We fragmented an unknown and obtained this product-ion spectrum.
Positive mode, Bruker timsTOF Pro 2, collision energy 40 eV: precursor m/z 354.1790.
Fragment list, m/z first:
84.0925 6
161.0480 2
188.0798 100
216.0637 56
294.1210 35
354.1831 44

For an [M+Na]+ ion, the uncharged species has mass 354.1790 - 22.9892 = 331.1898 Da.
23 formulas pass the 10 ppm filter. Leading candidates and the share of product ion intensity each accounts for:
C18H25N3O3 +0.6 ppm, 100%
C16H27F2N3S +1.2 ppm, 100%
C11H25N9OS -1.5 ppm, 100%
Coverage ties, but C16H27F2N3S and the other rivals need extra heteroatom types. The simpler C18H25N3O3 is right (+0.6 ppm; RDBE 8).
Observed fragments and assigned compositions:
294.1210 C15H17N3NaO2+, loss of C3H8O
188.0798 C8H11N3NaO+, loss of C10H14O2
Substructures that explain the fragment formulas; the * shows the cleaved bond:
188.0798 *N1CC(OC)CC1c1ncc[nH]1
It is 2-[(4R)-1-[2-(2-ethoxyphenoxy)ethyl]-4-methoxypyrrolidin-2-yl]-1H-imidazole, C18H25N3O3; SMILES string CCOc1ccccc1OCCN1CC(OC)CC1c1ncc[nH]1.
